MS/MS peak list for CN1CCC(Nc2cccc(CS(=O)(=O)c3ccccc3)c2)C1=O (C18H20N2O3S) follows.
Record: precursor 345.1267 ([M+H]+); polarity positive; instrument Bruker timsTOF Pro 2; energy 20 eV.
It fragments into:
96.0444 = 3
144.0809 = 2
146.0969 = 18
175.1236 = 15
203.1187 = 100
220.1216 = 5
274.0903 = 9
345.1272 = 24
CCS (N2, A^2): 177.5
